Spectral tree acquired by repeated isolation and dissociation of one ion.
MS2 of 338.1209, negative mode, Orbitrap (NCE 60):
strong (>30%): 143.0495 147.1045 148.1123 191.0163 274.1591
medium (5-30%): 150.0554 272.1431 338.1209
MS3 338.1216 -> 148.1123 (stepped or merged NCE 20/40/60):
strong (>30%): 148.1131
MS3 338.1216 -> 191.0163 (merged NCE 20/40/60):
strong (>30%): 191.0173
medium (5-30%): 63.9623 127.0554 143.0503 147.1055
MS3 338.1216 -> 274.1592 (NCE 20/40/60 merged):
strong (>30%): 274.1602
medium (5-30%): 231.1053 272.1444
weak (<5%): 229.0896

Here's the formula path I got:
C20H20NO2S- -(C10H6O2S)-> C10H14N-
C20H20NO2S- -(C10H13N)-> C10H7O2S-
Which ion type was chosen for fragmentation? [M-H]-
Formula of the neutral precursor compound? C20H21NO2S
Which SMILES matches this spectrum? CCCCc1ccc(NS(=O)(=O)c2cccc3ccccc23)cc1
Identity: N-(4-butylphenyl)-1-naphthalenesulfonamide
